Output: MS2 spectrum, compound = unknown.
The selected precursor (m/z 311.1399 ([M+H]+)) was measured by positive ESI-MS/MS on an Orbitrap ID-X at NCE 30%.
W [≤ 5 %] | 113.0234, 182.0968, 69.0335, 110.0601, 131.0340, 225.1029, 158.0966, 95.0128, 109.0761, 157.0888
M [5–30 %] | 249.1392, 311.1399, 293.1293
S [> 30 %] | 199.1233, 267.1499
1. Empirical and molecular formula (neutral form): C18H18N2O3
2. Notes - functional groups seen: carboxylic acid, amide, benzene ring, pyridine
3. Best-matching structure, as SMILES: Cc1ccc(Cc2ccccn2)cc1NC(=O)C1(C(=O)O)CC1
